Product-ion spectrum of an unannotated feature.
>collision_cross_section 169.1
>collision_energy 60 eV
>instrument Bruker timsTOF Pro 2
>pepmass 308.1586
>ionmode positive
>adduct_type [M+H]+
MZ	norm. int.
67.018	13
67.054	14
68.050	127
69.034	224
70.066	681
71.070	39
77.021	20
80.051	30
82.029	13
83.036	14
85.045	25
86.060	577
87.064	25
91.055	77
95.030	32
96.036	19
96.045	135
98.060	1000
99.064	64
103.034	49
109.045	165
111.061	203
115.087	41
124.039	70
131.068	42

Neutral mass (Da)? 307.1508
Interpret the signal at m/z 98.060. C5H8NO+
Q: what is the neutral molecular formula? C13H20F3N3O2
Index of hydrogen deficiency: 4
Canonical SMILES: NC(=O)C1CCN(C(=O)NC2CCC(C(F)(F)F)CC2)C1
Can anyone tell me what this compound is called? N1-[4-(trifluoromethyl)cyclohexyl]pyrrolidine-1,3-dicarboxamide
